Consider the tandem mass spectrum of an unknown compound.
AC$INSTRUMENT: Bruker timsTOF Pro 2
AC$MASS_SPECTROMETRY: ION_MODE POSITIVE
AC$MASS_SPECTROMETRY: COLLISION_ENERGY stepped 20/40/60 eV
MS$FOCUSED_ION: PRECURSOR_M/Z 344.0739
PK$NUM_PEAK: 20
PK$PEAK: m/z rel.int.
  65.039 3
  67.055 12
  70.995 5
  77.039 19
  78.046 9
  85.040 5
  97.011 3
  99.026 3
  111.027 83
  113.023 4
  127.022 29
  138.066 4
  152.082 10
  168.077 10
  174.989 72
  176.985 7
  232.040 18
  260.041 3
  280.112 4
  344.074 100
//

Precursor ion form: [M+H]+. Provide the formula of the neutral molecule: C13H17N3O4S2. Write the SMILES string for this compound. Cc1nnc(C2CN(S(=O)(=O)c3cc(C)sc3C)CCO2)o1. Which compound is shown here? 4-[(2,5-dimethylthiophen-3-yl)sulfonyl]-2-(5-methyl-1,3,4-oxadiazol-2-yl)morpholine.
